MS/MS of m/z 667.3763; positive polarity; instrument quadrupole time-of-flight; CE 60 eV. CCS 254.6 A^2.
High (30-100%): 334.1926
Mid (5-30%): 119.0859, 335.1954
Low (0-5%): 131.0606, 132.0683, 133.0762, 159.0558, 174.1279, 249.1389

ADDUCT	[2M+H]+
FORMULA	C21H23N3O
SMILES	c12cccnc1[nH]cc2CC(=O)N(Cc1ccc(C)c(C)c1)C1CC1
